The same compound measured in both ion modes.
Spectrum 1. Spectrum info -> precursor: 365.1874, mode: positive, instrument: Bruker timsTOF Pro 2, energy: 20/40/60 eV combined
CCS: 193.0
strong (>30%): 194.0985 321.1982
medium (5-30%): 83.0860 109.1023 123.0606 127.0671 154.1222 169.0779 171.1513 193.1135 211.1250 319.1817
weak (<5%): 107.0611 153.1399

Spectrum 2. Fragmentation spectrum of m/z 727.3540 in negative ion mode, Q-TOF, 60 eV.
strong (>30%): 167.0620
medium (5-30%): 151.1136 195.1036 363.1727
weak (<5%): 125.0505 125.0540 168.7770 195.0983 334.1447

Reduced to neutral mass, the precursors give 364.1801 from 365.1874 as [M+H]+; 364.1806 from 727.3540 as [2M-H]-.
FORMULA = C19H25FN2O4
FRAGMENTS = from the [2M-H]- precursor, 363.1727 C19H24FN2O4-; 125.0505 C6H6FN2-
SMILES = CC(=O)Nc1ccc(F)c(NC(=O)C(C)(CC(=O)O)C2CCCCC2)c1
